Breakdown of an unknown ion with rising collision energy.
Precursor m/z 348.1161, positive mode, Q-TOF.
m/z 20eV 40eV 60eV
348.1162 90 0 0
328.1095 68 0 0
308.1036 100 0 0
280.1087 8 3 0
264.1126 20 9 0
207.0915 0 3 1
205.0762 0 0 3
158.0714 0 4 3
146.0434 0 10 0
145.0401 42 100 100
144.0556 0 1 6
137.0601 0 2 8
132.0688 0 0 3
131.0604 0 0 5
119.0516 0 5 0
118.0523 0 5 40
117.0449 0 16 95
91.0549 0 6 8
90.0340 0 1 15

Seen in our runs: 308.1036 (C17H14N3O3+) tops the low-energy scan, 145.0401 (C8H5N2O+) tops the high-energy scan.
Which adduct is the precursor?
[M+H]+
Major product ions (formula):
328.1095 C17H15FN3O3+, 308.1036 C17H14N3O3+, 264.1126 C16H14N3O+, 145.0401 C8H5N2O+, 118.0523 C7H6N2+, 117.0449 C7H5N2+
Elemental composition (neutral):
C17H15F2N3O3
Write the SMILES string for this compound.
COc1cc(CNC(=O)c2ccc3[nH]cnc3c2)ccc1OC(F)F
